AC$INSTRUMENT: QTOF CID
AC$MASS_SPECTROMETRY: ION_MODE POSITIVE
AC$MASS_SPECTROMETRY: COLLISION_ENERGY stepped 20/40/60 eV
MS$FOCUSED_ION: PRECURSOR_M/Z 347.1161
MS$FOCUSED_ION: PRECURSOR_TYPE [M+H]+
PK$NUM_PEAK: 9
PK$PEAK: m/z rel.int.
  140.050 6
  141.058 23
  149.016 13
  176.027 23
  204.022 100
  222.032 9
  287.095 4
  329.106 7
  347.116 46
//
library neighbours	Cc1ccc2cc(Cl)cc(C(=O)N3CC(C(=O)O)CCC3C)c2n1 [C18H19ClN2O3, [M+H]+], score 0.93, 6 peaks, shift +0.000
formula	C18H19ClN2O3
smiles	Cc1ccc2cc(Cl)cc(C(=O)N3CCCCC3CC(=O)O)c2n1
